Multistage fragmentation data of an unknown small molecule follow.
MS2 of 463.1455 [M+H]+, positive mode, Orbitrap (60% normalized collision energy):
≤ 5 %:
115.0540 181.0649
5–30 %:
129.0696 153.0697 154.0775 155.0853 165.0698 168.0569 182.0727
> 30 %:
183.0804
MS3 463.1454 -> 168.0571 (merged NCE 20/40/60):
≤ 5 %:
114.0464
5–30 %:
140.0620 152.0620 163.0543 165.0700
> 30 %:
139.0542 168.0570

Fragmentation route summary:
C21H21F6N2O3+ -(C9H13F6N2O2)-> C12H8O+
Q: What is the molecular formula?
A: C21H20F6N2O3
Q: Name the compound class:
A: Diphenylethers
Q: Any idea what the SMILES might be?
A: O=C(OC(C(F)(F)F)C(F)(F)F)N1CCN(Cc2cccc(Oc3ccccc3)c2)CC1
